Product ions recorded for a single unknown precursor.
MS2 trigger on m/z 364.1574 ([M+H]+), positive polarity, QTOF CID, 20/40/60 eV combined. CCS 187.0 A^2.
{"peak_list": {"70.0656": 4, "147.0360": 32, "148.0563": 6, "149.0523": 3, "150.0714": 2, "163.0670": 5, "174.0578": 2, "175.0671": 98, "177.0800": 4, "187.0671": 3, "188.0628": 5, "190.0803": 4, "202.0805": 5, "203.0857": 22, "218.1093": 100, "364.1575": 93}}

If [M+H]+ is correct, the neutral compound is 364.1574 - 1.0073 = 363.1501 Da.
Of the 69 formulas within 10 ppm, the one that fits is C20H18FN5O (+1.6 ppm, RDBE 14).
Fragment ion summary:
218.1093 C12H13FN3+, loss of C8H6N2O
175.0671 C10H8FN2+, loss of C10H11N3O
163.0670 C9H8FN2+, loss of C11H11N3O
148.0563 C9H7FN+, loss of C11H12N4O
147.0360 C8H4FN2+, loss of C12H15N3O
Fragment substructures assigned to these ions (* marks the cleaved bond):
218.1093 *CN1CCN(c2cccc(F)c2C#N)CC1
The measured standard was 2-fluoro-6-{4-[(4-oxo-3,4-dihydroquinazolin-2-yl)methyl]piperazin-1-yl}benzonitrile (C20H18FN5O), SMILES N#Cc1c(F)cccc1N1CCN(Cc2nc3ccccc3c(=O)[nH]2)CC1.
